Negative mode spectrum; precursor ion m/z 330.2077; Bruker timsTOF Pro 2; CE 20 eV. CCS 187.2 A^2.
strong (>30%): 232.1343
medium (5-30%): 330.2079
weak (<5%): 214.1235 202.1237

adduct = [M-H]-
formula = C20H29NO3
fragments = 232.1343 C14H18NO2-, 214.1235 C14H16NO-
smiles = c1cccc(C(CC2CCOC2)NC(=O)CC2(O)CCCCC2)c1
name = 2-(1-hydroxycyclohexyl)-N-[2-(oxolan-3-yl)-1-phenylethyl]acetamide
